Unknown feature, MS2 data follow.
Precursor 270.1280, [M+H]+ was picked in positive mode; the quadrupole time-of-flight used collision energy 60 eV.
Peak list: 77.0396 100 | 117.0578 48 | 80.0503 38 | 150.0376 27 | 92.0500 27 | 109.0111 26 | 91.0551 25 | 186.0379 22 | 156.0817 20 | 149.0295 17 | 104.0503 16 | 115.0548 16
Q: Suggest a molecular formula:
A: C12H19N3O2S
Q: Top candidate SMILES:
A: CNS(=O)(=O)c1ccccc1N1CCC(N)CC1
